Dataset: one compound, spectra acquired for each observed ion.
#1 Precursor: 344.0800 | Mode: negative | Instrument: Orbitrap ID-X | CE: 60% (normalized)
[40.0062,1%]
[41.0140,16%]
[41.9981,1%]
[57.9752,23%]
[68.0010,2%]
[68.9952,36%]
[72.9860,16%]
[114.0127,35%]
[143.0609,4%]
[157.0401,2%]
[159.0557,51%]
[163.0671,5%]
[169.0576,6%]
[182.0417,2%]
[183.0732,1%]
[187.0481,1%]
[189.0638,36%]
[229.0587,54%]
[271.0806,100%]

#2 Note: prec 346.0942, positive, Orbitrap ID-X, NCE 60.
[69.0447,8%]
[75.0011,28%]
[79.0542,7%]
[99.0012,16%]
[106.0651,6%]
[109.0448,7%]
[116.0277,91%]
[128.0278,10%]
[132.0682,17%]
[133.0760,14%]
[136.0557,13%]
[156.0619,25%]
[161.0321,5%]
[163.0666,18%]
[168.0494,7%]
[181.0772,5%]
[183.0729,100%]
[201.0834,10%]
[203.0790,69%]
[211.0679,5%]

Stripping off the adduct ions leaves 345.0873 from 344.0800 as [M-H]-; 345.0869 from 346.0942 as [M+H]+.
Q: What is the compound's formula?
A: C13H14F3N5OS
Q: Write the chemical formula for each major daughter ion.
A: from the [M-H]- precursor, 189.0638 C8H8F3N2-; 169.0576 C8H7F2N2-; 159.0557 C9H7N2O-; 114.0127 C3H4N3S-; 68.9952 CF3-
Q: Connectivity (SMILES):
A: Cc1nnc(NC(=O)Cn2nc(C(F)(F)F)c3c2CCCC3)s1
